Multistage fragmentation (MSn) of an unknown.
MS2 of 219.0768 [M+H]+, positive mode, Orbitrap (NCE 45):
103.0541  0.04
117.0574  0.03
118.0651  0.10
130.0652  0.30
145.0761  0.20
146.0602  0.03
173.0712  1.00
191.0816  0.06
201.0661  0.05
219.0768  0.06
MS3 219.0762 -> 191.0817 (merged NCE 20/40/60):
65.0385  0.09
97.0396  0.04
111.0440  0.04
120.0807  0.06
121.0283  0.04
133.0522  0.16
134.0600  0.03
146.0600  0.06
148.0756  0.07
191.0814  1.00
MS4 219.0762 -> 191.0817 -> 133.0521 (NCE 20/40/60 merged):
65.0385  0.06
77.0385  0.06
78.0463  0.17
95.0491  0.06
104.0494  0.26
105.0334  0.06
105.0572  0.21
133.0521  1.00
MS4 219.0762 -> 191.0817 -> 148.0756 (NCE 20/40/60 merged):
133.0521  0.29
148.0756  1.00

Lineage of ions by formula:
C11H11N2O3+ -(CO)-> C10H11N2O2+ -(CHNO)-> C9H10NO+
- Top-ranked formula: C11H10N2O3
- Candidate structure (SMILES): Cc1c[nH]c(=O)n1-c1cccc(C(=O)O)c1
